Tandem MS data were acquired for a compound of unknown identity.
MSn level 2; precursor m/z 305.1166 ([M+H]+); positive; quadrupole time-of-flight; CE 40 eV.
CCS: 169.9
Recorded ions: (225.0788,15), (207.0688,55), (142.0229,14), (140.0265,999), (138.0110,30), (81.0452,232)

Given [M+H]+, one obtains M = 305.1166 - 1.0073 = 304.1093 Da.
Formula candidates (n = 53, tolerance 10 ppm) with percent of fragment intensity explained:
C10H14F2N6O3 -0.7 ppm, 100%
C15H17ClN4O +0.8 ppm, 99%
C11H18FN4O3P -2.4 ppm, 100%
C13H13FN6O2 +3.0 ppm, 100%
C15H17ClN4O and C10H14F2N6O3 explain the fragments about equally well. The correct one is C15H17ClN4O (+0.8 ppm, RDBE 9).
Fragment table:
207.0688 C11H12ClN2+, loss of C4H6N2O
140.0265 C7H7ClN+, loss of C8H11N3O
81.0452 C4H5N2+, loss of C11H13ClN2O
Substructures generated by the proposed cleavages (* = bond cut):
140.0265 *CN(*)c1ccccc1Cl
81.0452 *Cc1c[nH]cn1
We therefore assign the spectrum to CN(Cc1c[nH]cn1)C1CCN(c2ccccc2Cl)C1=O, a compound of formula C15H17ClN4O.
